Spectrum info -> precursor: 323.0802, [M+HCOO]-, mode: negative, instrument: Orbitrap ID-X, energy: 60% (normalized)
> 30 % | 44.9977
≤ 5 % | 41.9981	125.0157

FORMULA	C14H15ClN2O2
SMILES	Cc1noc(C)c1CNC(=O)Cc1cccc(Cl)c1
